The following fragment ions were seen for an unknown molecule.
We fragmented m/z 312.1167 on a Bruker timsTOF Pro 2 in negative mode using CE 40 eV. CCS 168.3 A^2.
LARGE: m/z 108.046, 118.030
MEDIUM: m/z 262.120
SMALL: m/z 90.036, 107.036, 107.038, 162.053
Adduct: [M-H]-
Formula: C14H17F2N3O3
Smiles: CC(C(=O)Nc1ccc(OC(F)F)cc1)N1CCNC(=O)C1
Name: N-[4-(difluoromethoxy)phenyl]-2-(3-oxopiperazin-1-yl)propanamide
